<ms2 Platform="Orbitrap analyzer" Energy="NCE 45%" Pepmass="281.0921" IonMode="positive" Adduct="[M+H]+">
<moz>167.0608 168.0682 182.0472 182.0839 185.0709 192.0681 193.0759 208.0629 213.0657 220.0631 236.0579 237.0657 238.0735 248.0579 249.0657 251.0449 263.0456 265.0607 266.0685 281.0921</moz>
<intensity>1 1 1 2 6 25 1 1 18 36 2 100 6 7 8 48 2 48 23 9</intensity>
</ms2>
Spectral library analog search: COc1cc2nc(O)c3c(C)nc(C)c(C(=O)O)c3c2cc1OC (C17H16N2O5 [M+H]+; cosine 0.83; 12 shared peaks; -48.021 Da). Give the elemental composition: C16H12N2O3. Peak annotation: 265.0607 C15H9N2O3+; 251.0449 C14H7N2O3+; 237.0657 C14H9N2O2+. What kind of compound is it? Indolonaphthyridine alkaloids. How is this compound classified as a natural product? Alkaloids / Tryptophan alkaloids. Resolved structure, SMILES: c1ccc2c3ccnc4c(OC)c(OC)c(=O)n(c2c1)c43. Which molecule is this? 4,5-DIMETHOXYCANTHIN-6-ONE.
